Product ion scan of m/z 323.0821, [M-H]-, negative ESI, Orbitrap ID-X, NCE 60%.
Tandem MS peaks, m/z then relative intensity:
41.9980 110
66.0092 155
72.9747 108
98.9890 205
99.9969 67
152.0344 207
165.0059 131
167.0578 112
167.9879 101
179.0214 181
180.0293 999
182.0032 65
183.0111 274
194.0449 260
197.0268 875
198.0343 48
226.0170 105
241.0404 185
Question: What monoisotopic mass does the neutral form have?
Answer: 324.0892
Question: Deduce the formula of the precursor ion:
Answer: C13H15N4O4S-
Question: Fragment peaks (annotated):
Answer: 98.9890 C2HN3S-; 66.0092 C2N3-; 41.9980 CNO-
Question: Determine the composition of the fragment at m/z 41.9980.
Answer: CNO-
Question: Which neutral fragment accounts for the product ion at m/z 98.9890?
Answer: C11H14NO4
Question: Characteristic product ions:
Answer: 41.9980 = cyanate
Question: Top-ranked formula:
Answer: C13H16N4O4S
Question: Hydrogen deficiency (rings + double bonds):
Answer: 8
Question: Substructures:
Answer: amide; methoxy; thioether; benzene ring
Question: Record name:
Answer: 2-(1H-1,2,3-triazol-5-ylsulfanyl)-N-(3,4,5-trimethoxyphenyl)acetamide
Question: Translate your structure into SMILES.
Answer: N(C(=O)CSc1cn[nH]n1)c1cc(OC)c(OC)c(OC)c1
